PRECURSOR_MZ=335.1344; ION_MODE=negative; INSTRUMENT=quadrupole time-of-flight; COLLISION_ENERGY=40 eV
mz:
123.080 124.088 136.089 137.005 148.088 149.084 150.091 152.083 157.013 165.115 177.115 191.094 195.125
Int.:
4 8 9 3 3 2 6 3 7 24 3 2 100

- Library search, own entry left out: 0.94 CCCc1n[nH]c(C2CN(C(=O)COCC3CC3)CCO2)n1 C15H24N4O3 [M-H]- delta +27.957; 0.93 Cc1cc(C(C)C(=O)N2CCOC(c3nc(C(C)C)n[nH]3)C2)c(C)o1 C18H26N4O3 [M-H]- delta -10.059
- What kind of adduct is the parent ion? [M-H]-
- Neutral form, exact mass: 336.1409
- Which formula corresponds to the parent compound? C13H19F3N4O3
- Formula, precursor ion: C13H18F3N4O3-
- Product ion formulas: 195.125 C9H15N4O-; 177.115 C9H13N4-; 165.115 C8H13N4-; 148.088 C8H10N3-; 124.088 C6H10N3-
- Structure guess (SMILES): O1CCN(C(=O)COCC(F)(F)F)CC1c1nc(C(C)C)n[nH]1
